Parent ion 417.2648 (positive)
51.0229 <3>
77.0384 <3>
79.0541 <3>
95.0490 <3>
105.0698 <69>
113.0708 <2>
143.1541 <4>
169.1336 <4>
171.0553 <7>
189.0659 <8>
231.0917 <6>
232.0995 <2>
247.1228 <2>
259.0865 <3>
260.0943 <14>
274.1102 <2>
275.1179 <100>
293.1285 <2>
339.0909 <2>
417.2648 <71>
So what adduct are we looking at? [M+H]+. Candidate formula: C26H32N4O. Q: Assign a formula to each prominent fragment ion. 275.1179 C18H15N2O+; 260.0943 C17H12N2O+; 259.0865 C17H11N2O+; 231.0917 C16H11N2+; 171.0553 C10H7N2O+; 169.1336 C9H17N2O+; 143.1541 C8H19N2+; 105.0698 C8H9+. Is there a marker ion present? 77.0384 = phenyl. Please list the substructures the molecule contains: amide, tertiary amine, benzene ring, pyridine, piperazine. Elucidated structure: Cc1ccccc1Cn1cc(-c2ccncc2)cc1C(=O)N1CCN(CC(C)C)CC1. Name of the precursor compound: 1-{1-[(2-METHYLPHENYL)METHYL]-4-(PYRIDIN-4-YL)-1H-PYRROLE-2-CARBONYL}-4-(2-METHYLPROPYL)PIPERAZINE. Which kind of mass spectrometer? Orbitrap ID-X, MSn scans merged into one pseudo-MS2. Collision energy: merged NCE 20/40/45/60.
